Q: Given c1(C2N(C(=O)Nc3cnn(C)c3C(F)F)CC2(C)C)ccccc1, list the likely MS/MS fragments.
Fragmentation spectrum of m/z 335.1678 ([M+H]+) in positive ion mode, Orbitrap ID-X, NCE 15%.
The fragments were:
big peaks (>30%) at m/z 154.0408; 183.0675.
mid-size peaks (5-30%) at m/z 203.0737; 315.1616; 335.1675.
small peaks (<5%) at m/z 105.0695; 145.0391; 174.0472; 188.0815; 211.0992.
